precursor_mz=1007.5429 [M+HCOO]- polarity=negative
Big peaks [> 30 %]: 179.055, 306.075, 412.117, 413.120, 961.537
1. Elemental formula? C48H82O19
2. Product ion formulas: 961.537 C48H81O19-
3. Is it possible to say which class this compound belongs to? Steroids and steroid derivatives
4. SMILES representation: CC(CCC(OC1OC(COC2OC(CO)C(O)C(O)C2O)C(O)C(O)C1OC1OC(CO)C(O)C(O)C1O)C(C)(C)O)C1CCC2(C)C3CC=C4C(CCC(O)C4(C)C)C3(C)C(O)CC12C
5. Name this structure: Mogroside III A1
6. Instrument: Orbitrap ID-X
7. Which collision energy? NCE 20%
